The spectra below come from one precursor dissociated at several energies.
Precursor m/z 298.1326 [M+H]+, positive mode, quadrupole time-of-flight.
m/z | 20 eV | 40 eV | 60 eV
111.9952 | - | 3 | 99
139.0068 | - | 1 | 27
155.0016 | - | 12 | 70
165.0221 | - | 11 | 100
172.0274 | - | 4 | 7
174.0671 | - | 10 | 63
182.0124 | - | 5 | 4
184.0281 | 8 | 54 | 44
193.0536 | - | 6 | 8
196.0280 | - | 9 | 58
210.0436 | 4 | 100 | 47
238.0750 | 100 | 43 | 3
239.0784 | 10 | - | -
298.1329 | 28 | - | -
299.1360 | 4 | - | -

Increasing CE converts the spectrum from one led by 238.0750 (C11H13ClN3O+) to one led by 165.0221 (C8H6ClN2+).
Q: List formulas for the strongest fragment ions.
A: 238.0750 C11H13ClN3O+; 210.0436 C9H9ClN3O+; 196.0280 C8H7ClN3O+; 184.0281 C7H7ClN3O+; 165.0221 C8H6ClN2+; 155.0016 C6H4ClN2O+; 139.0068 C6H4ClN2+; 111.9952 C5H3ClN+
Q: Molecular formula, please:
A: C14H20ClN3O2
Q: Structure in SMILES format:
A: CCCOC1CCCN(c2ncc(C(N)=O)cc2Cl)C1
